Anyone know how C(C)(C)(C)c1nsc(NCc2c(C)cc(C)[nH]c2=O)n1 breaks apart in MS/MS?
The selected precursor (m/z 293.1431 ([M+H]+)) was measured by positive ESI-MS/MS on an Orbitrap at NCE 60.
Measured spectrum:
67.054[2]; 80.049[3]
91.054[3]; 93.057[12]
108.081[38]; 136.075[100]
158.074[2]
